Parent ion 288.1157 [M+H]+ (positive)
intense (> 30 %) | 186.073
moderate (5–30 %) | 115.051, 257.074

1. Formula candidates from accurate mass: C12H15F2N3O3 (+1.0 ppm), C14H19ClFNO2 (-1.4 ppm), C10H17F4N3S (+1.7 ppm), C10H20F2NO4P (-4.8 ppm), C12H15F6N (-8.5 ppm); 29 CHNOPSFCl formulas within 10 ppm
2. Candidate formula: C12H15F2N3O3
3. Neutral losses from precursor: CH5N (methylamine) to 257.074
4. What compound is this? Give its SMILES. CNC(=O)NC(=O)CNc1cccc(OC(F)F)c1C
5. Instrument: Bruker timsTOF Pro 2
6. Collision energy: 20 eV
7. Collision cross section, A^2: 165.1
